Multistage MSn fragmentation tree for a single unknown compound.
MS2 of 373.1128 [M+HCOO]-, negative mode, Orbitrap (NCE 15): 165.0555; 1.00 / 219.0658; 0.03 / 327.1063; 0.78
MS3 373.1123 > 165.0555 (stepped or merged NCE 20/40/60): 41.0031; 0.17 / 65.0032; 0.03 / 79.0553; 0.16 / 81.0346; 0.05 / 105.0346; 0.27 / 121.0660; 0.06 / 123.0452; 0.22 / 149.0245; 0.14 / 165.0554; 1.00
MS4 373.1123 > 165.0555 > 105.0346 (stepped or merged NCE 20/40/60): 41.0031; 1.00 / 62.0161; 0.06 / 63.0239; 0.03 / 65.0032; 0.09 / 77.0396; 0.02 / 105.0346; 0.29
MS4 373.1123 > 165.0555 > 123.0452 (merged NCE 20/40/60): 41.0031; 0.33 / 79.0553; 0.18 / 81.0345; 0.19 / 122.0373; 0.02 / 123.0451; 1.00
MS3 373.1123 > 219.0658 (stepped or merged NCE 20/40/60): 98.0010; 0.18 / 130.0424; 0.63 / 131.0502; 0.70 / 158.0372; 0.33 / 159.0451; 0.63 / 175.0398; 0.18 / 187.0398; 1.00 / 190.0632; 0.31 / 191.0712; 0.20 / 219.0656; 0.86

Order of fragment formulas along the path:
C16H21O10- -(C7H12O7)-> C9H9O3- -(C2H4O2)-> C7H5O-
C16H21O10- -(C7H12O7)-> C9H9O3- -(C2H2O)-> C7H7O2-
C16H21O10- -(C4H10O6)-> C12H11O4-
Q: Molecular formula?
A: C15H20O8
Q: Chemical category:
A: Carbohydrates and carbohydrate conjugates
Q: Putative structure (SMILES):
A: CC(=O)c1c(C)cc(OC2OC(CO)C(O)C(O)C2O)cc1O
